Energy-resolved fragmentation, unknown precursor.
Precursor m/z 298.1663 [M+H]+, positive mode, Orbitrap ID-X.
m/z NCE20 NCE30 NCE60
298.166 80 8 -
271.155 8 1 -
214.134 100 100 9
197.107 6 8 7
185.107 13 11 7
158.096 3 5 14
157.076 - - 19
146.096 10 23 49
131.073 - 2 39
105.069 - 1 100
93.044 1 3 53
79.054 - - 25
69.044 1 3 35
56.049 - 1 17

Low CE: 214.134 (C13H16N3+) most intense. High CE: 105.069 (C8H9+) most intense.
Assigned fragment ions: 214.134 C13H16N3+, 185.107 C12H13N2+, 105.069 C8H9+, 93.044 C5H5N2+, 69.044 C3H5N2+. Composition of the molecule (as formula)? C16H19N5O. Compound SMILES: N(Cc1noc(C)n1)c1cnn(-c2cc(C)ccc2C)c1C.
